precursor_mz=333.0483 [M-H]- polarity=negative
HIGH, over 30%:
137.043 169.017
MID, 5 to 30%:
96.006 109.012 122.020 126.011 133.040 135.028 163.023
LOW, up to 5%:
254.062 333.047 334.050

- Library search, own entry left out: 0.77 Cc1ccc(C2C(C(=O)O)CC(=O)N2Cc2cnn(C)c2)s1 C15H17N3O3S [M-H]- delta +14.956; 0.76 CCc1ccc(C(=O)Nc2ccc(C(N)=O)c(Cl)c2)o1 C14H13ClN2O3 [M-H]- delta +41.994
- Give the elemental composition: C16H15ClN2O2S
- Deduce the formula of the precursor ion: C16H14ClN2O2S-
- Detected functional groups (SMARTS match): amide; benzene ring; thiophene; aryl chloride
- Structure, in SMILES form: Cc1ccc(C2CC2C(=O)Nc2ccc(Cl)c(C(N)=O)c2)s1
- Instrument: Bruker timsTOF Pro 2
- Energy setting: 40 eV
- CCS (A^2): 186.1
